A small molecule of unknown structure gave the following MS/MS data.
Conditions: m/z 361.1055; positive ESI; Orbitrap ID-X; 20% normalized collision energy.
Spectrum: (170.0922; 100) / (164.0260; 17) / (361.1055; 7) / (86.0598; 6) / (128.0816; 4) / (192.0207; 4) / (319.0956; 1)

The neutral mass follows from [M+H]+ as 361.1055 - 1.0073 = 360.0982 Da.
62 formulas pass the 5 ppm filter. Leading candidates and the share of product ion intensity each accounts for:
C15H13FN6O4 0.0 ppm, 100%
C12H18Cl2N8O +0.4 ppm, 100%
C16H17N4O4P -1.4 ppm, 100%
C17H17ClN4O3 -1.9 ppm, 100%
C18H12N6O3 +3.2 ppm, 100%
Explained-intensity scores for C17H17ClN4O3 and C18H12N6O3 are indistinguishable; the molecular formula is C17H17ClN4O3 (-1.9 ppm, RDBE 11).
Breaking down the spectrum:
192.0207 C10H7ClNO+, loss of C7H11N3O2
170.0922 C7H12N3O2+, loss of C10H6ClNO
164.0260 C9H7ClN+, loss of C8H11N3O3
128.0816 C5H10N3O+, loss of C12H8ClNO2
86.0598 C4H8NO+, loss of C13H10ClN3O2
With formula C17H17ClN4O3, the structure that explains the spectrum is c1(C)nc(C2CN(C(=O)Cc3c[nH]c4ccc(Cl)cc34)CCO2)no1.
